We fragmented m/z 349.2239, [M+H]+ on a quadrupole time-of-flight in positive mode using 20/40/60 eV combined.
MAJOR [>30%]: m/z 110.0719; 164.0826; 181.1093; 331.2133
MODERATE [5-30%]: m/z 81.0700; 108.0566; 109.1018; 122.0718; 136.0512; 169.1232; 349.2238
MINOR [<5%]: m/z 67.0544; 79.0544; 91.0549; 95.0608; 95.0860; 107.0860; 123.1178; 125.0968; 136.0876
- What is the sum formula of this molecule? C18H28N4O3
- Putative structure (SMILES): CC(C)C1CC(CC(=O)NC2CCN(c3cnn(C)c3)C2=O)CCO1
